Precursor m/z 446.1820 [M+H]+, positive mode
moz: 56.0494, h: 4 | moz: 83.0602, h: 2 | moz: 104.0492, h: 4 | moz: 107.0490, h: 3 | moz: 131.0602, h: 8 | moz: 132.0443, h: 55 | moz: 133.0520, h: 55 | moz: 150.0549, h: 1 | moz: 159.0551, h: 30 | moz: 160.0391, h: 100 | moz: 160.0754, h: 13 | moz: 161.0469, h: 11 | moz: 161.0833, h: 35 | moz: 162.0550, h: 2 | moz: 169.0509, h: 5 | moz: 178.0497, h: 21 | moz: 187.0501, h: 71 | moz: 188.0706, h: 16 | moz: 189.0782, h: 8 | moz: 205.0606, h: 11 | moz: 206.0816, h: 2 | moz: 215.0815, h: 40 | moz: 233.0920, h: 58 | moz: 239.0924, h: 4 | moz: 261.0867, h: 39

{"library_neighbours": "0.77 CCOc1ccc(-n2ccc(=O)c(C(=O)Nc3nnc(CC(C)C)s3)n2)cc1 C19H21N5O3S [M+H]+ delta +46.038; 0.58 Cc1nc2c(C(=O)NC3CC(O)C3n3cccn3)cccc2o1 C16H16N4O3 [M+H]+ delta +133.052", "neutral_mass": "445.1750", "formula": "C24H23N5O4", "fragments": "215.0815 C12H11N2O2+, 187.0501 C10H7N2O2+, 159.0551 C9H7N2O+", "smiles": "c1ccccc1-n1c(=O)c(NC(=O)c2nn(-c3ccc(OCC)cc3)ccc2=O)c(C)n1C", "instrument": "Orbitrap ID-X", "collision_energy": "60% (normalized)"}
